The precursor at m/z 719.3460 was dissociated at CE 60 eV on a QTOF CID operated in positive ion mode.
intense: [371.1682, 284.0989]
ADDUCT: [2M+Na]+
NEUTRAL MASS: 348.1773
FORMULA: C15H23F3N4O2
PRECURSOR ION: C30H46F6N8NaO4+
GROUPS: amide, alcohol, tertiary amine, piperidine, imidazole, trifluoromethyl
NAME: 2-(3-hydroxy-1-{[1-(2,2,2-trifluoroethyl)-1H-imidazol-2-yl]methyl}piperidin-3-yl)-N,N-dimethylacetamide
SMILES: CN(C)C(=O)CC1(O)CCCN(Cc2nccn2CC(F)(F)F)C1
